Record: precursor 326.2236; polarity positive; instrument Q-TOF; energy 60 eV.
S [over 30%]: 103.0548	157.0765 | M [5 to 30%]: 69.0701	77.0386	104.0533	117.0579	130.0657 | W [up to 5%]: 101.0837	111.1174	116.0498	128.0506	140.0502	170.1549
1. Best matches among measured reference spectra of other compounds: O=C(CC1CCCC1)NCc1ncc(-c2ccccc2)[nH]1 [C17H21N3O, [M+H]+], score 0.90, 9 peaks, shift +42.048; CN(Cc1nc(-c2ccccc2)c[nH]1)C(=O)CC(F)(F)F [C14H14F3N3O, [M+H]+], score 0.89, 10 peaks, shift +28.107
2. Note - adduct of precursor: [M+H]+
3. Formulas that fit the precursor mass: C20H27N3O (+2.8 ppm), C10H25F2N9O (+4.0 ppm), C14H29F2N3O3 (-4.2 ppm), C14H32ClN3O3 (+9.5 ppm); 15 CHNOPSFCl formulas within 10 ppm
4. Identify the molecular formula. C20H27N3O
5. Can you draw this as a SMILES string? CN(Cc1nc(-c2ccccc2)c[nH]1)C(=O)C(C)(C)C1CCCC1
